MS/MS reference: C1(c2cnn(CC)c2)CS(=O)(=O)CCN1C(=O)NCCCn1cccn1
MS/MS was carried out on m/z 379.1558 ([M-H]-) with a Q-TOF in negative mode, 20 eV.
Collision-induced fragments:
136.0881 5, 228.0815 100, 287.1636 8
CCS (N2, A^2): 183.5
